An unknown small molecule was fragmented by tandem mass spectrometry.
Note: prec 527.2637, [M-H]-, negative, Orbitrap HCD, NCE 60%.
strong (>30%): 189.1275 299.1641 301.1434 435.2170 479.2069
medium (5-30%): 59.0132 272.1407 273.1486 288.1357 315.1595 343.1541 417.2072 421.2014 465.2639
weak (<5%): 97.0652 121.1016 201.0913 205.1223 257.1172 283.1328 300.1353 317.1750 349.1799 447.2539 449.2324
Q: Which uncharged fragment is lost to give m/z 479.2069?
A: C2H8O
Q: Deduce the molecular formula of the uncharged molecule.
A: C30H40O8
Q: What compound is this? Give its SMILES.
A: CC(CC(=O)CC(C)C1CC(=O)C2(C)C3=C(C(=O)C(O)C12C)C1(C)CCC(=O)C(C)(C)C1CC3=O)C(=O)O
Q: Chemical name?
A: Deacetyl ganoderic acid F
